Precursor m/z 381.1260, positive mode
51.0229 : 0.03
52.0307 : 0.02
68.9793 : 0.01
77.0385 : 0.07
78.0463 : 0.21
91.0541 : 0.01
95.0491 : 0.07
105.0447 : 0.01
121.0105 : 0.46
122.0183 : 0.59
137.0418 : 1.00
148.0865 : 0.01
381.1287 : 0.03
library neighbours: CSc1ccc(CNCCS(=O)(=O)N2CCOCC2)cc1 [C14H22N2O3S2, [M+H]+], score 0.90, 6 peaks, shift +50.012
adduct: [M+H]+
candidate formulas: C21H20N2O3S (-1.9 ppm), C15H25ClN2O5S (+3.8 ppm), C13H18F6N2O4 (+4.3 ppm); 72 CHNOPSFCl formulas within 5 ppm
formula: C21H20N2O3S
fragments: 137.0418 C8H9S+, 122.0183 C7H6S+, 121.0105 C7H5S+, 95.0491 C6H7O+, 78.0463 C6H6+
diagnostic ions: 77.0385 = phenyl
smiles: c12cc(-c3ccc(=O)n(Cc4ccc(SC)cc4)n3)ccc1OCCCO2
instrument: Orbitrap ID-X, MSn scans merged into one pseudo-MS2
collision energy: NCE 15/20/40/60 merged
